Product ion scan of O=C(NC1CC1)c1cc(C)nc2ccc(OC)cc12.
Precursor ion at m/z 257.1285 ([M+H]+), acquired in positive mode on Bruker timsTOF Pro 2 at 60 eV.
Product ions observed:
<peaks>
158.061;1.00 "C10H8NO+",
130.065;0.60 "C9H8N+",
103.054;0.22,
77.039;0.11 "C6H5+",
173.084;0.10 "C11H11NO+",
144.081;0.08 "C10H10N+",
129.058;0.04 "C9H7N+",
89.039;0.04,
143.073;0.03 "C10H9N+",
186.092;0.03,
157.087;0.03,
128.050;0.03 "C9H6N+",
147.068;0.02
</peaks>
